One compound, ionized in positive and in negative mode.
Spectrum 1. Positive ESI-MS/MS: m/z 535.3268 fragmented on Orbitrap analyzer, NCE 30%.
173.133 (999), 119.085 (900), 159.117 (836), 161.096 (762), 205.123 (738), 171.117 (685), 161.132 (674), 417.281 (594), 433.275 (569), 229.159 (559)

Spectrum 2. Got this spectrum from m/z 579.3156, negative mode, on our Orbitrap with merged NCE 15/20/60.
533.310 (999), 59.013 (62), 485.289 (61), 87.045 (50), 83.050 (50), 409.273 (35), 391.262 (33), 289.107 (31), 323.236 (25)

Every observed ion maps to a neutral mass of 534.3195 from 535.3268 as [M+H]+, 534.3174 from 579.3156 as [M+HCOO]-.
Molecular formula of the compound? C30H46O8
Which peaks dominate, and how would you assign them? from the [M+HCOO]- precursor, 533.310 C30H45O8-; 485.289 C29H41O6-; 87.045 C4H7O2-; 83.050 C5H7O-; 59.013 C2H3O2-
Any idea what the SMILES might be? C1(O)CC(C)(CO)CC2C1(C(=O)O)CCC13CC21C=CC1C2(C)C(O)C(O)C(O)C(C)(CO)C2CCC13C
